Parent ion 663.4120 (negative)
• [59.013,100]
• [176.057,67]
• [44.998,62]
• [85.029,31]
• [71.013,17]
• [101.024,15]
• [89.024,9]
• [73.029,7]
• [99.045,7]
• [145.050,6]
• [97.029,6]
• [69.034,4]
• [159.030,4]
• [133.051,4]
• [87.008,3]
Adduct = [M+HCOO]-
Formula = C36H58O8
Rdbe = 8
Class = Lipids and lipid-like molecules / Prenol lipids
Smiles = CC1OC(OC2CCC3(C)C(CCC4(C)C3C=CC3=C5CC(C)(C)CCC5(CO)C(O)CC34C)C2(C)CO)C(O)C(O)C1O
Name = Prosapogenin D
Reported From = Bupleurum chinense, Bupleurum smithii
Instrument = Orbitrap ID-X
Collision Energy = NCE 60%
